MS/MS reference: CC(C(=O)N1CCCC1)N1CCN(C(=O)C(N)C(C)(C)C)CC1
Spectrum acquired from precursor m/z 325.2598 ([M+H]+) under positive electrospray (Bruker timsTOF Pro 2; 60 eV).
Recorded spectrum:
69.0703;2
84.0685;4
84.0815;15
86.0971;46
98.0840;3
113.1079;100
CCS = 178.5
